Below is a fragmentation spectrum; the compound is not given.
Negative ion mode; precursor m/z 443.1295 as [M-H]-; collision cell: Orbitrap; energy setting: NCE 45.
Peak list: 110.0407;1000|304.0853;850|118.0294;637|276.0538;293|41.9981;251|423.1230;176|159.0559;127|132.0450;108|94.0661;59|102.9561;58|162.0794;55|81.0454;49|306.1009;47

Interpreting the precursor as [M-H]- gives M = 443.1295 + 1.0073, i.e. 444.1368 Da.
Formula: C22H22ClFN4O3, +0.7 ppm, RDBE 13 (one of 140 candidates at 5 ppm).
Interpreting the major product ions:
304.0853 C15H15ClN3O2-, loss of C7H6FNO
276.0538 C13H11ClN3O2-, loss of C9H10FNO
118.0294 C7H4NO-, loss of C15H17ClFN3O2
110.0407 C6H5FN-, loss of C16H16ClN3O3
41.9981 CNO-, loss of C21H21ClFN3O2; cyanate
Identified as O=C(CN1CCC2(CC1)NC(=O)N(Cc1ccc(Cl)cc1)C2=O)Nc1ccccc1F (molecular formula C22H22ClFN4O3).
